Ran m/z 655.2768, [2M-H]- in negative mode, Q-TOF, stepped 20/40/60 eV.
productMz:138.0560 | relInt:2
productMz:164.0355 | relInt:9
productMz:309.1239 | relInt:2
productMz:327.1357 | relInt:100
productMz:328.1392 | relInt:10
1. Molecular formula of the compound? C18H20N2O4
2. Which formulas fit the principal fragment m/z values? 327.1357 C18H19N2O4-; 164.0355 C8H6NO3-
3. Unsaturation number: 10
4. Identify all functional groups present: amide; alcohol; benzene ring; pyridine
5. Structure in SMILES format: Cc1cc(O)cc(=O)n1CC(=O)NC1c2ccccc2CCC1O
